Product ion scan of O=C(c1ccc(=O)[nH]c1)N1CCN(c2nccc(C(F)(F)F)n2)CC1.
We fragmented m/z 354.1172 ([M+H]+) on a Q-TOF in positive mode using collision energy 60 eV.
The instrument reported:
<peakList>
  <ion mz="66.035" intensity="0.06"/>
  <ion mz="94.029" intensity="0.68" assignment="C5H4NO+"/>
  <ion mz="122.024" intensity="1.00" assignment="C6H4NO2+"/>
  <ion mz="147.017" intensity="0.07" assignment="C5H2F3N2+"/>
  <ion mz="169.045" intensity="0.07"/>
  <ion mz="170.053" intensity="0.07"/>
  <ion mz="190.059" intensity="0.37" assignment="C7H7F3N3+"/>
  <ion mz="217.071" intensity="0.06" assignment="C8H8F3N4+"/>
</peakList>
